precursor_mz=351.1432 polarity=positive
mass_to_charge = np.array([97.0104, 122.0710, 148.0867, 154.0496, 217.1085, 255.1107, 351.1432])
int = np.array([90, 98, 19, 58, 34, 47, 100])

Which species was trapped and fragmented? [M+Na]+. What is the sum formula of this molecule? C17H20N4O3. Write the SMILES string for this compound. Cn1cccc(C(=O)N2CCC(COc3ncccn3)CC2)c1=O. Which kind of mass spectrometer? Orbitrap ID-X. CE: 45% (normalized).
